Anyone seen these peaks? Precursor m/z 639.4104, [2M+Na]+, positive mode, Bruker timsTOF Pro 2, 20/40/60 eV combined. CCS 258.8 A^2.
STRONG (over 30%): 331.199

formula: C17H28N2O3
rdbe: 5
